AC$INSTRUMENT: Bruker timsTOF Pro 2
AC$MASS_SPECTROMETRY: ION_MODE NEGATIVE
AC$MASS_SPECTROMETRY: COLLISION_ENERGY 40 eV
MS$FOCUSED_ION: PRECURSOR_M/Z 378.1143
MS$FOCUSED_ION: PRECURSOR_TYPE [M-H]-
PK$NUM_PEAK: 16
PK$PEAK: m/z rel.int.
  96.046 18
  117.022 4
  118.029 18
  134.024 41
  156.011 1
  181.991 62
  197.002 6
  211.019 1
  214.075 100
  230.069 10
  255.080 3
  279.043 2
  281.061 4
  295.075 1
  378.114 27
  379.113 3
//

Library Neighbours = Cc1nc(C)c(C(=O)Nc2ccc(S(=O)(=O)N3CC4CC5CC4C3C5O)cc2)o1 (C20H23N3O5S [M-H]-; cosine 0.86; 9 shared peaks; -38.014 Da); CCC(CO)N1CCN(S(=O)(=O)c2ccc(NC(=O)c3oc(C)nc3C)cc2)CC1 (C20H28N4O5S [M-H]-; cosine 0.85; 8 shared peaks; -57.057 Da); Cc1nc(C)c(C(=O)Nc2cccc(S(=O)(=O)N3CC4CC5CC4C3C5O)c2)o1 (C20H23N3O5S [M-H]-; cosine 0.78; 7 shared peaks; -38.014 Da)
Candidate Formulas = C17H18F5NO3 (+2.4 ppm), C17H21N3O5S (+3.7 ppm), C14H17N7O6 (-6.5 ppm), C17H24ClF2NO2S (+8.3 ppm); 120 CHNOPSFCl formulas within 10 ppm
Formula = C17H21N3O5S
Smiles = C1CC(O)CN(S(=O)(=O)c2ccc(NC(=O)c3oc(C)nc3C)cc2)C1
